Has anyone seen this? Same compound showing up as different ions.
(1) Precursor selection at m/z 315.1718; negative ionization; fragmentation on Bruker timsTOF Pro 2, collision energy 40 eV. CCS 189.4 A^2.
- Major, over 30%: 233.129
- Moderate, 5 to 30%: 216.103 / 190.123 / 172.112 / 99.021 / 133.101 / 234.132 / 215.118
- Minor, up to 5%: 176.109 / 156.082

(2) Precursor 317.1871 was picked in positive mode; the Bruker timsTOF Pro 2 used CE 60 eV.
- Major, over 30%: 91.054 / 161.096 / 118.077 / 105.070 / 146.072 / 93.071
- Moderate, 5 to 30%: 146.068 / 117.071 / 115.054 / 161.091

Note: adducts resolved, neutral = 316.1791 from 315.1718 as [M-H]-; 316.1798 from 317.1871 as [M+H]+.
1. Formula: C18H24N2O3
2. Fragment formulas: from the [M+H]+ precursor, 161.096 C11H13O+, 146.072 C10H10O+, 146.068 C5H10N2O3+, 118.077 C9H10+, 117.071 C9H9+
3. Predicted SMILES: C#CCC(CO)NC(=O)CNC(=O)c1ccc(C(C)(C)C)cc1
